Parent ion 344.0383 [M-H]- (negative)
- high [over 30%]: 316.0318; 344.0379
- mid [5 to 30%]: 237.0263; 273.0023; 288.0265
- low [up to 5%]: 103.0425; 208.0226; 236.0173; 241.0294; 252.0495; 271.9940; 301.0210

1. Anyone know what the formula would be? C15H12ClN5OS
2. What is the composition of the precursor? C15H11ClN5OS-
3. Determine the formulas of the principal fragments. 103.0425 C7H5N-
4. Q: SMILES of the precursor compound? CSc1ccc(Cl)c(C(=O)Nc2ccc(-c3nnn[nH]3)cc2)c1
5. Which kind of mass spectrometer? Bruker timsTOF Pro 2
6. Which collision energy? stepped 20/40/60 eV
7. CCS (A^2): 178.5
